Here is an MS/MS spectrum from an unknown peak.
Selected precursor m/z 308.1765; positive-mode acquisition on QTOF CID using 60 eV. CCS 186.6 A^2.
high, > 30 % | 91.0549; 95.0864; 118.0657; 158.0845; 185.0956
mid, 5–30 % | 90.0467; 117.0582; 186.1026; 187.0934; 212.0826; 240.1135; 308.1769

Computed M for [M+H]+: 308.1765 - 1.0073 = 307.1692
Mass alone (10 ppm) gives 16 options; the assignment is C19H21N3O, error +2.5 ppm, RDBE 11.
The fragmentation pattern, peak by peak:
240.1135 C14H14N3O+, loss of C5H8
212.0826 C12H10N3O+, loss of C7H12
186.1026 C11H12N3+, loss of C8H10O
185.0956 C13H13O+, loss of C6H9N3
118.0657 C8H8N+, loss of C11H14N2O
117.0582 C8H7N+, loss of C11H15N2O
95.0864 C7H11+, loss of C12H11N3O
91.0549 C7H7+, loss of C12H15N3O
90.0467 C7H6+, loss of C12H16N3O
Which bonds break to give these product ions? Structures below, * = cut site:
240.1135 *CC(*)C(=O)Nc1cccc(-c2ccnc(C)n2)c1
212.0826 *C(=O)Nc1cccc(-c2ccnc(C)n2)c1
186.1026 *Nc1cccc(-c2ccnc(C)n2)c1
95.0864 *C1CC2CCC1C2
It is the C19H21N3O compound drawn as Cc1nccc(-c2cccc(NC(=O)C3CC4CCC3C4)c2)n1.
